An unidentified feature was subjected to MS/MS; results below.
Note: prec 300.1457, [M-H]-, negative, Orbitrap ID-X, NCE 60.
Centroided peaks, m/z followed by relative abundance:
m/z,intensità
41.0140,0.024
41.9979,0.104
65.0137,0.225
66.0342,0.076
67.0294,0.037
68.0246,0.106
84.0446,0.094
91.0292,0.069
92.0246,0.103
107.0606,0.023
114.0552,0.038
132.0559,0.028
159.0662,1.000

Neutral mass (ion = [M-H]-): 300.1457 + 1.0073 = 301.1530 Da.
Entry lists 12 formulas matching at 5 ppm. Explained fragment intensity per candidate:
C10H20ClN9 -0.1 ppm, 36%
C10H19F4N5O +1.3 ppm, 23%
C15H27NOS2 -1.4 ppm, 14%
C14H23NO6 +1.5 ppm, 16%
C15H19N5O2 -3.0 ppm, 100%
Anyone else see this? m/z 159.0662 fits C8H7N4- from C15H19N5O2 but nothing from C10H20ClN9.
In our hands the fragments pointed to C15H19N5O2: -3.0 ppm, RDBE 9.
Breaking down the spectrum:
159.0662 C8H7N4-, loss of C7H11NO2
92.0246 C4H2N3-, loss of C11H16N2O2
91.0292 C5H3N2-, loss of C10H15N3O2
84.0446 C4H6NO-, loss of C11H12N4O
66.0342 C4H4N-, loss of C11H14N4O2
65.0137 C3HN2-, loss of C12H17N3O2
41.9979 CNO-, loss of C14H18N4O; cyanate
Pieces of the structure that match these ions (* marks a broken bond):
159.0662 *Nc1cc(-n2cccc2)ncn1
92.0246 *Nc1cc(*)ncn1
66.0342 *n1cccc1
Formula C15H19N5O2 - structure O=C(NCCNc1cc(-n2cccc2)ncn1)C1CCCO1.
No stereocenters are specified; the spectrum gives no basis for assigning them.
